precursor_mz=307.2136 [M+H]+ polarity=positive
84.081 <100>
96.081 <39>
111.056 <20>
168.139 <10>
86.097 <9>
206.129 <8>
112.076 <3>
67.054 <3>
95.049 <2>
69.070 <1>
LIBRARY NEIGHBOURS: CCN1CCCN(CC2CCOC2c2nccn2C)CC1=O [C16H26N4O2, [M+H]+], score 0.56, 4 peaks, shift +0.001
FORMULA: C16H26N4O2
RDBE: 6
SMILES: CC(C)CNC(=O)C1(NCc2nnc(C3CC3)o2)CCCC1
NAME: 1-{[(5-cyclopropyl-1,3,4-oxadiazol-2-yl)methyl]amino}-N-(2-methylpropyl)cyclopentane-1-carboxamide
INSTRUMENT: Bruker timsTOF Pro 2
COLLISION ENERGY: 40 eV
CCS: 178.7
